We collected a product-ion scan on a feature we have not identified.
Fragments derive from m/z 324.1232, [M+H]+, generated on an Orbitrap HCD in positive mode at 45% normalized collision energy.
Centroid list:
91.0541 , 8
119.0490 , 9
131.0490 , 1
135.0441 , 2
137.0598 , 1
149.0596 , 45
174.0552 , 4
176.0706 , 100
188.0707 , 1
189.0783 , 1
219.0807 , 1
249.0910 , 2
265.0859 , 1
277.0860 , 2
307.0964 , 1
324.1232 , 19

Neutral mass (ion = [M+H]+): 324.1232 - 1.0073 = 323.1159 Da.
Got 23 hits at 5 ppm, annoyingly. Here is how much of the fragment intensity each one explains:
C19H17NO4 +0.5 ppm, 100%
C9H15F2N7O4 +1.7 ppm, 99%
C14H18ClN5O2 +3.2 ppm, 99%
Equal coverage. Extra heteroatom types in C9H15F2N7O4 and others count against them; C19H17NO4 stands (+0.5 ppm, RDBE 12).
The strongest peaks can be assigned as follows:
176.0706 C10H10NO2+, loss of C9H8O2
174.0552 C10H8NO2+, loss of C9H10O2
149.0596 C9H9O2+, loss of C10H9NO2
119.0490 C8H7O+, loss of C11H11NO3
91.0541 C7H7+, loss of C12H11NO4; benzyl/tropylium
Our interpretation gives (S)-Stylopine (C19H17NO4): c1cc2c(c3c1CC1c4cc5c(cc4CCN1C3)OCO5)OCO2
Name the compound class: Alkaloids and derivatives > Protoberberine alkaloids and derivatives
